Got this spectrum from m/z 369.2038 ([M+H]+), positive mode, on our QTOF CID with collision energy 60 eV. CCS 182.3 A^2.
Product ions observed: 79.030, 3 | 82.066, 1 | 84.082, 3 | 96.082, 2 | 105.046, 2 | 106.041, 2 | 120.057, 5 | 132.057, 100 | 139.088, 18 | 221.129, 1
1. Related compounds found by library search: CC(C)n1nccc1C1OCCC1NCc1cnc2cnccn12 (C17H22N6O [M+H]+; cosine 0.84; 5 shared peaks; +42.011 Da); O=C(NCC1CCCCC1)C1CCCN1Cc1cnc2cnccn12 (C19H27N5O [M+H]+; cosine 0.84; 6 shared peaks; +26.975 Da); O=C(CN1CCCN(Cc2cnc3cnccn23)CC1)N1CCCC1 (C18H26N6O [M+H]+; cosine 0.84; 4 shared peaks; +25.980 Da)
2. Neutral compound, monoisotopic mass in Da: 368.1961
3. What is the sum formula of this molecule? C19H24N6O2
4. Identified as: 1-({imidazo[1,2-a]pyrazin-3-yl}methyl)-2-[5-(oxan-4-yl)-1,3,4-oxadiazol-2-yl]piperidine
5. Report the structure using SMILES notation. c1cn2c(CN3CCCCC3c3nnc(C4CCOCC4)o3)cnc2cn1
